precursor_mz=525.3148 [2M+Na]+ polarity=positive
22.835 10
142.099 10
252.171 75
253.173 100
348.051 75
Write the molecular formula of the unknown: C13H21N3O2
Which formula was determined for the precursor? C26H42N6NaO4+
Structure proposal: CCOC1(C)CN(C(=O)c2ccn(C(C)C)n2)C1
Compound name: 3-(3-ethoxy-3-methylazetidine-1-carbonyl)-1-(propan-2-yl)-1H-pyrazole
Instrument: Bruker timsTOF Pro 2
Collision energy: 40 eV
Collision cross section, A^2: 233.7
